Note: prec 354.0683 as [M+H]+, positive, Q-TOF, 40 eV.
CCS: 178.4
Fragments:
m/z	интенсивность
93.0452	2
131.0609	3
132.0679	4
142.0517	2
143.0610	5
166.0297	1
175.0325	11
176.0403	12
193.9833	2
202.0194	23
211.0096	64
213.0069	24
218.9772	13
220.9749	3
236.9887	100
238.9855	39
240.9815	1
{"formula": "C15H16ClN3O3S", "smiles": "O=C(Nc1cccnc1-c1ccc(Cl)s1)NC1(CO)CCOC1"}
